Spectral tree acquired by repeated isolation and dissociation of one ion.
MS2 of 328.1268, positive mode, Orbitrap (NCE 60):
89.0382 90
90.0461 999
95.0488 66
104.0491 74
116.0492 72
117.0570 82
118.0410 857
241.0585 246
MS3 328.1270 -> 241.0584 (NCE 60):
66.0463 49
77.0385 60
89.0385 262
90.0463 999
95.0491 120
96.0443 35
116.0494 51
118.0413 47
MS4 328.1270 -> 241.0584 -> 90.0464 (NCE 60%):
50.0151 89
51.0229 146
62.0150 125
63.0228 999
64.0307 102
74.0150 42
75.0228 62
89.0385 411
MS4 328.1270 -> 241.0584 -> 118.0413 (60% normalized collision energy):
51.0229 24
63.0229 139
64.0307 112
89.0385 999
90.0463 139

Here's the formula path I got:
C15H17F3N3O2+ -(C4H9NO)-> C11H8F3N2O+ -(C4H2F3N2O)-> C7H6+
{"adduct": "[M+H]+", "formula": "C15H16F3N3O2", "smiles": "FC(F)(F)Cc1noc(-c2cccc(CNC3CCOC3)c2)n1"}
